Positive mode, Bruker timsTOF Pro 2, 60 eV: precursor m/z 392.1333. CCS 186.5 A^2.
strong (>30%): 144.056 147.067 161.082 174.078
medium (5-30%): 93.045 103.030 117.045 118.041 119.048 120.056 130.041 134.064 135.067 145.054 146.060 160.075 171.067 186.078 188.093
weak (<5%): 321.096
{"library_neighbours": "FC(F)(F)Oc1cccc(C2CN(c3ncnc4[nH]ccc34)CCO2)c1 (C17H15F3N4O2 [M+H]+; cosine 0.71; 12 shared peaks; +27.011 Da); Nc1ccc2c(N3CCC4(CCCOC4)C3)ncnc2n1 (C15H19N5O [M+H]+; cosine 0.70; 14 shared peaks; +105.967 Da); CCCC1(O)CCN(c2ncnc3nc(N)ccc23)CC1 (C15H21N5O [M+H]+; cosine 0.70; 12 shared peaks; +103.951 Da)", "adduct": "[M+H]+", "formula": "C18H16F3N5O2", "fragments": "188.093 C9H10N5+, 174.078 C8H8N5+, 171.067 C9H7N4+, 161.082 C8H9N4+, 160.075 C10H10NO+, 147.067 C7H7N4+, 146.060 C9H8NO+, 119.048 C8H7O+", "groups": "benzene ring, pyridine, morpholine, pyrimidine, trifluoromethyl", "smiles": "Nc1ccc2c(N3CCOC(c4cccc(OC(F)(F)F)c4)C3)ncnc2n1", "name": "4-{2-[3-(trifluoromethoxy)phenyl]morpholin-4-yl}pyrido[2,3-d]pyrimidin-7-amine"}
